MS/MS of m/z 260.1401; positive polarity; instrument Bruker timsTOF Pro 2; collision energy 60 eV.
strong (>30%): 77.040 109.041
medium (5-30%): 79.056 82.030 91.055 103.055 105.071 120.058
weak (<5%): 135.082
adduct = [M+H]+
formula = C14H17N3O2
name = N-[2-(2-methoxyphenyl)ethyl]-5-methyl-1H-pyrazole-4-carboxamide
smiles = COc1ccccc1CCNC(=O)c1cn[nH]c1C
